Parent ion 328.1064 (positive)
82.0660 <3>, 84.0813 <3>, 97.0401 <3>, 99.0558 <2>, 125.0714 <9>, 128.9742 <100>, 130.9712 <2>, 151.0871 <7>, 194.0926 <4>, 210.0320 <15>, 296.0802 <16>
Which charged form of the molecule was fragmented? [M+H]+
Possible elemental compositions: C13H18FN5S2 (+1.1 ppm), C14H18ClN3O4 (+1.7 ppm), C9H19Cl2N7O2 (+4.3 ppm); 59 CHNOPSFCl formulas within 10 ppm
What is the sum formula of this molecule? C14H18ClN3O4
Label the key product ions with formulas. 296.0802 C13H15ClN3O3+; 210.0320 C10H9ClNO2+; 194.0926 C9H12N3O2+; 151.0871 C8H11N2O+; 128.9742 C5H2ClO2+; 125.0714 C6H9N2O+; 97.0401 C4H5N2O+; 84.0813 C5H10N+
Neutral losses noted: CH4O (methanol) to 296.0802
Putative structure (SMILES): COCCN1C(=O)NC2CN(C(=O)c3ccc(Cl)o3)CCC21
Which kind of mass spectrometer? Bruker timsTOF Pro 2
CE: 40 eV
CCS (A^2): 166.8
